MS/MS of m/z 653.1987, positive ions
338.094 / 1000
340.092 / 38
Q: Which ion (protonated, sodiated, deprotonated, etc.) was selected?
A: [2M+Na]+
Q: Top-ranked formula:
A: C16H17N3O2S
Q: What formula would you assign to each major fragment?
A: 338.094 C16H17N3NaO2S+
Q: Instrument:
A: Bruker timsTOF Pro 2
Q: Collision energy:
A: 20/40/60 eV combined
Q: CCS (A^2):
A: 246.4
